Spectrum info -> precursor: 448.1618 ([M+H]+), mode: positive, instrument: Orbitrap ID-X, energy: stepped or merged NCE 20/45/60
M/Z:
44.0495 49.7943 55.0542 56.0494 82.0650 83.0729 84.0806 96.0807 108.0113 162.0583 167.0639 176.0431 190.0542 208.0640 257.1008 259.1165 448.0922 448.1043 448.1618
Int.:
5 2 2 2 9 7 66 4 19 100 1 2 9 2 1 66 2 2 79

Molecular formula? C18H24F3N5O3S
Annotate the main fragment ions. 259.1165 C11H14F3N4+; 162.0583 C6H12NO2S+; 84.0806 C5H10N+
In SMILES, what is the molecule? CS(=O)(=O)N1CCC(C(=O)N2CC3CN(c4nccc(C(F)(F)F)n4)CC3C2)CC1
